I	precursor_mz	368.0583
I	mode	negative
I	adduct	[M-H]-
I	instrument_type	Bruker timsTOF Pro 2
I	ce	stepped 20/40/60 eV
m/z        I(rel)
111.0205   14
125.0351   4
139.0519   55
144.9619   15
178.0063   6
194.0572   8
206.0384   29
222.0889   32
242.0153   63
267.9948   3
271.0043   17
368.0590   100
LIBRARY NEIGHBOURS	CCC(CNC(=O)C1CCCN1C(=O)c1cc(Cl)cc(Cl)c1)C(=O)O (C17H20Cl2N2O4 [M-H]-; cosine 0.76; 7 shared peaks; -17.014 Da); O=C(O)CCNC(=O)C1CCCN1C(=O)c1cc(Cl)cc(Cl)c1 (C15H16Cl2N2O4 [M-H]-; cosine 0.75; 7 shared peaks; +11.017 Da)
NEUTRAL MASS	369.0647
FORMULA	C16H17Cl2N3O3
FRAGMENTS	242.0153 C11H10Cl2NO-; 222.0889 C10H12N3O3-; 139.0519 C6H7N2O2-
SMILES	O=C1CC(NC(=O)C2CCCN2C(=O)c2cc(Cl)cc(Cl)c2)CN1
